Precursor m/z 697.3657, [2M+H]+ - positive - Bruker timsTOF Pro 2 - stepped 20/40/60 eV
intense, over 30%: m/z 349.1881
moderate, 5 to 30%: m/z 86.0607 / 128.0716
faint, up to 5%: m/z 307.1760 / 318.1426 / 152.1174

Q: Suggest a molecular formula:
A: C17H24N4O4
Q: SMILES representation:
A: COc1ccnc(N2CCN(C(=O)C3CC(O)CN3C(C)=O)CC2)c1
